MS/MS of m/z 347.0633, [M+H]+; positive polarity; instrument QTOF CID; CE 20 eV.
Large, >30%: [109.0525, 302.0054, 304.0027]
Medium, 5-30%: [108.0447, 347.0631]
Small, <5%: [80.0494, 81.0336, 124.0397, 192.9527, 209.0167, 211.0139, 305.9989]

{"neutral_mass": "346.0554", "fragments": "302.0054 C12H10ClFNO3S+, 108.0447 C6H6NO+, 80.0494 C5H6N+", "formula": "C14H16ClFN2O3S", "groups": "tertiary amine, sulfonamide, benzene ring, furan, aryl fluoride, aryl chloride", "name": "4-chloro-N-[2-(dimethylamino)-2-(furan-2-yl)ethyl]-2-fluorobenzene-1-sulfonamide", "smiles": "CN(C)C(CNS(=O)(=O)c1ccc(Cl)cc1F)c1ccco1"}
